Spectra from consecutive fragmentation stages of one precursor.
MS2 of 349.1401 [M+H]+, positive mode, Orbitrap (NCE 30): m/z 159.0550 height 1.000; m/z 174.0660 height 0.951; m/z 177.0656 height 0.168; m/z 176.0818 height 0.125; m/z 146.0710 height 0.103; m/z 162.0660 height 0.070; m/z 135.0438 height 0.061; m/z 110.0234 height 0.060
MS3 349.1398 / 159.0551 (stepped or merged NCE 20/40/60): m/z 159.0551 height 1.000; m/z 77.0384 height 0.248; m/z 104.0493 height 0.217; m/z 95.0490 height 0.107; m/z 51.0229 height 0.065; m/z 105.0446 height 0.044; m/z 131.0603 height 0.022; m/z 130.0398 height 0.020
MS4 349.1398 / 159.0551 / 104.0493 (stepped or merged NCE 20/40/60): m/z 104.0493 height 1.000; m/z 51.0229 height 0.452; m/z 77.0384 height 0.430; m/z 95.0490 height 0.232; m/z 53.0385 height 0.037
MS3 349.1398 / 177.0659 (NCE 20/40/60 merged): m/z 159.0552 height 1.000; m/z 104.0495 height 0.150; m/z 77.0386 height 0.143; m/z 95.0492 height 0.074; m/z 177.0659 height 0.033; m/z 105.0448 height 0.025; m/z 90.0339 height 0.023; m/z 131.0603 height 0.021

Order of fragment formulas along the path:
C18H17N6O2+, minus C9H10N4O gives C9H7N2O+, minus C2HNO gives C7H6N+
1. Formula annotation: C18H16N6O2
2. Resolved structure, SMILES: Cn1nc(C(=O)N2CCc3nc4cc[nH]n4c(=O)c3C2)c2ccccc21
